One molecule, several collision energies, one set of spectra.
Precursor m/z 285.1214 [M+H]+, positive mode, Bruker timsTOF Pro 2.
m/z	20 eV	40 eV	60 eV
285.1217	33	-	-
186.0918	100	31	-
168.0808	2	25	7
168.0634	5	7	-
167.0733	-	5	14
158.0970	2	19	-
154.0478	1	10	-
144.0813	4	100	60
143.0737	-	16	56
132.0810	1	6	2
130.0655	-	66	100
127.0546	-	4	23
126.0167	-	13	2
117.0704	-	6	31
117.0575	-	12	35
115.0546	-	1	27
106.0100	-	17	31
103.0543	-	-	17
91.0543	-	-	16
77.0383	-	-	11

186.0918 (C12H12NO+) rules the low-energy spectrum, and 130.0655 (C9H8N+) rules the high-energy one.
1. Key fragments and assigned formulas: 186.0918 C12H12NO+, 168.0808 C12H10N+, 167.0733 C12H9N+, 158.0970 C11H12N+, 154.0478 C5H7F3NO+, 144.0813 C10H10N+, 130.0655 C9H8N+, 127.0546 C10H7+
2. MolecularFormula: C14H15F3N2O
3. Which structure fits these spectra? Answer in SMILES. c1ccc2c(CCCC(=O)NCC(F)(F)F)c[nH]c2c1
